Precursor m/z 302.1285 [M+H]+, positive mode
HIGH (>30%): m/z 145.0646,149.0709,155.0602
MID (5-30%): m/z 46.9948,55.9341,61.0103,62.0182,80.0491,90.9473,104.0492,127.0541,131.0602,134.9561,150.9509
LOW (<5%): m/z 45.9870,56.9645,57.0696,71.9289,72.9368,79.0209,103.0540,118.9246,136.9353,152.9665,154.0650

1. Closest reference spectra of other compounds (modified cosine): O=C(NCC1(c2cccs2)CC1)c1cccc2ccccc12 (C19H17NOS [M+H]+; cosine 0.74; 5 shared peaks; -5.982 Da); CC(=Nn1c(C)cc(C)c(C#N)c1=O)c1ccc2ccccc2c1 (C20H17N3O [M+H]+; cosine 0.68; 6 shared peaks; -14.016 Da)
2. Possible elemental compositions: C9H13F2N9O (+0.4 ppm), C19H15N3O (-1.0 ppm), C9H21FN3O5P (+3.1 ppm); 18 CHNOPSFCl formulas within 5 ppm
3. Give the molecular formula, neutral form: C19H15N3O
4. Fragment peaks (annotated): 154.0650 C11H8N+, 149.0709 C8H9N2O+, 131.0602 C8H7N2+, 127.0541 C10H7+, 104.0492 C7H6N+
5. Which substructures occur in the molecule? nitrile, benzene ring, pyridine
6. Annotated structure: Cc1cc(C)n(N=Cc2ccc3ccccc3c2)c(=O)c1C#N
7. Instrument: Orbitrap ID-X
8. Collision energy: NCE 60
